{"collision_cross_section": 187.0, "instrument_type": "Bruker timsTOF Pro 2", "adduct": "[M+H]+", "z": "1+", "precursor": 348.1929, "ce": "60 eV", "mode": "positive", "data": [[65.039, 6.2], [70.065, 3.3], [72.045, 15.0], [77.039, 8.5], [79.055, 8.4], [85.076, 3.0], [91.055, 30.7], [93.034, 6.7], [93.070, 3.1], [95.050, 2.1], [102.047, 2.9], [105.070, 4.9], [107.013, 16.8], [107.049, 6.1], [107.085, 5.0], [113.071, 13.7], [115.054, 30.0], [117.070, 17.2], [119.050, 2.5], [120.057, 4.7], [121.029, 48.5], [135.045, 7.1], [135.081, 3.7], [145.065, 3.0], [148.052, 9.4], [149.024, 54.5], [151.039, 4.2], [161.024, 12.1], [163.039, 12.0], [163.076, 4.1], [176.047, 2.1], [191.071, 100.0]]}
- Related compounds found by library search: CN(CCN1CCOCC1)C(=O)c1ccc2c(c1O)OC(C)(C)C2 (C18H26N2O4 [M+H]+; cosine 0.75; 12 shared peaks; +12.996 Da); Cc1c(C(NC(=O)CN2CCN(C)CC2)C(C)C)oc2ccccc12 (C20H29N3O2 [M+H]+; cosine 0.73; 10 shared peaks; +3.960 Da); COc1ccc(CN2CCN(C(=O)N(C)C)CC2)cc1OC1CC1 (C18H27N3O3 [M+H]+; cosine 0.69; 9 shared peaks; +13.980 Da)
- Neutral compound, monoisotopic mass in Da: 347.1845
- Anyone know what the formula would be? C18H25N3O4
- For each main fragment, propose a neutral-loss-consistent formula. 191.071 C11H11O3+; 149.024 C8H5O3+; 121.029 C7H5O2+
- Which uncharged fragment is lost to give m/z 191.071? C7H15N3O
- Tentative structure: CN(C)C(=O)N1CCN(C(=O)c2ccc3c(c2O)OC(C)(C)C3)CC1
